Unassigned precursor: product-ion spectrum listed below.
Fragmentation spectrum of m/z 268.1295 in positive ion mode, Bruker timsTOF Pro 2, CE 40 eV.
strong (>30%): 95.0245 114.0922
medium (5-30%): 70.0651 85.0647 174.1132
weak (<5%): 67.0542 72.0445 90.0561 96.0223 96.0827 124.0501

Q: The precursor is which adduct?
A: [M+H]+
Q: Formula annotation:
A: C12H17N3O4
Q: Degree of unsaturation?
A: 6
Q: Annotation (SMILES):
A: O=C(O)CCN(CC1CCCO1)C(=O)c1cn[nH]c1
Q: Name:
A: 3-{N-[(oxolan-2-yl)methyl]-1-(1H-pyrazol-4-yl)formamido}propanoic acid
